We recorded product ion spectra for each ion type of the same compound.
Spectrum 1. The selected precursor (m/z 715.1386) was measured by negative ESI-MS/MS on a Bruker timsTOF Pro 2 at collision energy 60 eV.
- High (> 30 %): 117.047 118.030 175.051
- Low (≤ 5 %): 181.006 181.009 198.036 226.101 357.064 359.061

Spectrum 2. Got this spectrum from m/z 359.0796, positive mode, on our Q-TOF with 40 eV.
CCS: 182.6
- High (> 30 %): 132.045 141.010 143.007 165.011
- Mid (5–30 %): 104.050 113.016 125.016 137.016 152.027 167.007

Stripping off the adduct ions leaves 358.0729 from 715.1386 as [2M-H]-, 358.0723 from 359.0796 as [M+H]+.
FORMULA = C18H15ClN2O4
FRAGMENTS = from the [M+H]+ precursor, 165.011 C9H6ClO+, 137.016 C8H6Cl+, 132.045 C8H6NO+, 113.016 C6H6Cl+, 104.050 C7H6N+
SMILES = N#Cc1ccc(OCC(=O)NC(CC(=O)O)c2ccccc2Cl)cc1
